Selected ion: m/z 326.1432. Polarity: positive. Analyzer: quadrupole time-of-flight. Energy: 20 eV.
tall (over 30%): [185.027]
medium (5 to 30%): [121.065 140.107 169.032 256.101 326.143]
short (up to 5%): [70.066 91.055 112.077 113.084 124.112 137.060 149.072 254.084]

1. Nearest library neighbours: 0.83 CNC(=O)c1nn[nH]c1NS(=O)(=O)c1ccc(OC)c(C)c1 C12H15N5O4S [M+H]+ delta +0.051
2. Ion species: [M+H]+
3. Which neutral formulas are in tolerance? C16H23NO4S (+3.5 ppm), C14H26ClFNO2P (-4.5 ppm), C15H26Cl2FNO (-5.0 ppm), C17H16FN5O (+6.3 ppm), C19H17F2N3 (-9.6 ppm); 37 CHNOPSFCl formulas within 10 ppm
4. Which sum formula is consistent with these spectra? C16H23NO4S
5. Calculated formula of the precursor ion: C16H24NO4S+
6. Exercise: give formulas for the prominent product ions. 256.101 C12H18NO3S+, 185.027 C8H9O3S+, 169.032 C8H9O2S+, 140.107 C8H14NO+, 121.065 C8H9O+
7. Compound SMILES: COc1ccc(S(=O)(=O)N(CC2CCOC2)C2CC2)cc1C
